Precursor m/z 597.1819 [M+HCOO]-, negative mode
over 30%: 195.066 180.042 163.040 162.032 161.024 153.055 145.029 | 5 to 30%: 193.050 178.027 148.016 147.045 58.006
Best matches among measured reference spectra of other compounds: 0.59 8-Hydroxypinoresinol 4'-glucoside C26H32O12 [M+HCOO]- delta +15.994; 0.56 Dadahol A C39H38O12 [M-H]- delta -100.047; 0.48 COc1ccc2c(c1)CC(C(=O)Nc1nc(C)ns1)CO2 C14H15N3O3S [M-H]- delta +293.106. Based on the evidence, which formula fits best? C26H32O13. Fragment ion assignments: 195.066 C10H11O4-, 163.040 C9H7O3-, 162.032 C9H6O3-. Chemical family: Lignan glycosides. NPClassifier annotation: Shikimates and Phenylpropanoids / Lignans / Furofuranoid lignans. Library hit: Prinsepiol-4-O-Beta-D-Glucopyranoside. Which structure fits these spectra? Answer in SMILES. COc1cc(C2OCC3(O)C(c4ccc(OC5OC(CO)C(O)C(O)C5O)c(OC)c4)OCC23O)ccc1O. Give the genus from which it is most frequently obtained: Valeriana. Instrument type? Orbitrap ID-X. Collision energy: 60% (normalized).
